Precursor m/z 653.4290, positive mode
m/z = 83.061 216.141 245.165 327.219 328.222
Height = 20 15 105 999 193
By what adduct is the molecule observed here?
[2M+H]+
Write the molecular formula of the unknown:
C19H26N4O
Candidate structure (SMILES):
C(=O)(NCc1c[nH]nc1C)N1CCC(C)(C)C(c2ccccc2)C1
Instrument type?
Bruker timsTOF Pro 2
Which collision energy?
20 eV
Collision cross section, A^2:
257.9
